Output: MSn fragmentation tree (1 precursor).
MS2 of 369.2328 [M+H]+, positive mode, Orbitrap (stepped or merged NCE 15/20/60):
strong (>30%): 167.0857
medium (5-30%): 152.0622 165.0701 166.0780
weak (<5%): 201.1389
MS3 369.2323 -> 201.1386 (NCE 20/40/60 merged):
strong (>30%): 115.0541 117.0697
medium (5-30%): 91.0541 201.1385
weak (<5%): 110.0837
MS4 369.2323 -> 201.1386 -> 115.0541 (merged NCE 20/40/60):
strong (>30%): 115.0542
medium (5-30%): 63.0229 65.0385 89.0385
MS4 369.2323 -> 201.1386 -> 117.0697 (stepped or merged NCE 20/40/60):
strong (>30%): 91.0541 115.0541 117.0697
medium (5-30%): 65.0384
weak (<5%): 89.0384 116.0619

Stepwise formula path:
C26H29N2+ -(C13H12)-> C13H17N2+ -(C4H10N2)-> C9H7+
C26H29N2+ -(C13H12)-> C13H17N2+ -(C4H8N2)-> C9H9+
FORMULA	C26H28N2
SMILES	C(=Cc1ccccc1)CN1CCN(C(c2ccccc2)c2ccccc2)CC1
NAME	cinnarizine
